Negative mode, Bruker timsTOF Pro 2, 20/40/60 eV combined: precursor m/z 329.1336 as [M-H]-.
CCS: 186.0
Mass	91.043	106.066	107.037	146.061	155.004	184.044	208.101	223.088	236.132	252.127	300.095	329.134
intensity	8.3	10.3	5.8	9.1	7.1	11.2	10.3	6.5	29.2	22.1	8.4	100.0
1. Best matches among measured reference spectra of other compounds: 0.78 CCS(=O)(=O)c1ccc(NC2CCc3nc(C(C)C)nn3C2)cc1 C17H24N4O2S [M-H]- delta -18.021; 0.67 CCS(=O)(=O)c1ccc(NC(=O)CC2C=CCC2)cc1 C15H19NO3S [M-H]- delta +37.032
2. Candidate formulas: C18H22N2O2S (+2.1 ppm), C23H19FO (-3.4 ppm), C15H21ClF2N4 (-4.3 ppm), C13H28FO4PS (-6.4 ppm), C10H19ClN10O (-7.0 ppm); 58 CHNOPSFCl formulas within 10 ppm
3. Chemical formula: C18H22N2O2S
4. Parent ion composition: C18H21N2O2S-
5. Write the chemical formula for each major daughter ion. 300.095 C16H16N2O2S-, 236.132 C16H16N2-, 208.101 C14H12N2-, 184.044 C8H10NO2S-, 106.066 C7H8N-
6. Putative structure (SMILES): CCS(=O)(=O)c1ccc(NC2CCN(c3ccccc3)C2)cc1
